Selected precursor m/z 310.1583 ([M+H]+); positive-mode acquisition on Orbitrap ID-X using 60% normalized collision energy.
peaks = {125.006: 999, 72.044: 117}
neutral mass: 309.1511
formula: C15H23N3O2S
fragments: 125.006 C6H5OS+, 72.044 C3H6NO+
smiles: Cc1csc(C(=O)NCC2CCN(C(=O)N(C)C)CC2)c1
